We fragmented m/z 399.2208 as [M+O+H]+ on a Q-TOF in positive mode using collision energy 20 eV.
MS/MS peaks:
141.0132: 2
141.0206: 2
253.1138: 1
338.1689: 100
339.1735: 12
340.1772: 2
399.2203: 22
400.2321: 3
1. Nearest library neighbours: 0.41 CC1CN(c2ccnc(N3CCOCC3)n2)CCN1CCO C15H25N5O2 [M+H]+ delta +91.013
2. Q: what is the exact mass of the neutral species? 382.2180
3. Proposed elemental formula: C19H28F2N4O2
4. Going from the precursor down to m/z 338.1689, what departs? C2H7NO
5. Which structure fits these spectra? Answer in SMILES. c1cc(F)cc(F)c1C(=O)NCCCC(=O)N1CCN(CCN(C)C)CC1
6. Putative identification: N-(4-{4-[2-(dimethylamino)ethyl]piperazin-1-yl}-4-oxobutyl)-2,4-difluorobenzamide
